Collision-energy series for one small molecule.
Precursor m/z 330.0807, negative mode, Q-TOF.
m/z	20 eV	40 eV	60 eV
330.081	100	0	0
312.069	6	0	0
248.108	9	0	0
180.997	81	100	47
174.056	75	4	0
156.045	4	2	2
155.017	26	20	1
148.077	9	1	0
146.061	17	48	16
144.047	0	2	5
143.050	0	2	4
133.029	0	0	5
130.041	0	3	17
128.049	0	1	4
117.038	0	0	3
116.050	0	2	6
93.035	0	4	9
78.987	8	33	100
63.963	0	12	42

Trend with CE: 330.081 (C17H16NO4S-) dominant early, 78.987 (CH3O2S-) dominant late.
{"adduct": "[M-H]-", "fragments": "180.997 C8H5O3S-; 174.056 C10H8NO2-; 155.017 C7H7O2S-; 146.061 C9H8NO-; 130.041 C9H6O-; 78.987 CH3O2S-; 63.963 O2S-", "formula": "C17H17NO4S", "smiles": "CS(=O)(=O)c1ccccc1C(=O)NC1c2ccccc2CC1O"}
